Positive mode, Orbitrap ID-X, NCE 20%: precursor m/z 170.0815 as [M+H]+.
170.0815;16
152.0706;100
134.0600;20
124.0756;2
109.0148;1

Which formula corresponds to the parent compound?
C8H11NO3
IHD?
4
Compound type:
Pyridoxines
Pathway, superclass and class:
Alkaloids / Nicotinic acid alkaloids / Pyridine alkaloids
Structure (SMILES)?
c1(CO)cnc(C)c(O)c1CO
Identify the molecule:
pyridoxine
